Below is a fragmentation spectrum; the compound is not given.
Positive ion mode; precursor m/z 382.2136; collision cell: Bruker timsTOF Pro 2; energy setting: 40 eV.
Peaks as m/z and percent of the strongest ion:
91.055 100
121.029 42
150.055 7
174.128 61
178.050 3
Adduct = [M+H]+
Formula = C22H27N3O3
Smiles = CN(C(=O)c1ccccc1OCC(N)=O)C1CCN(Cc2ccccc2)CC1
Name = N-(1-benzylpiperidin-4-yl)-2-(carbamoylmethoxy)-N-methylbenzamide
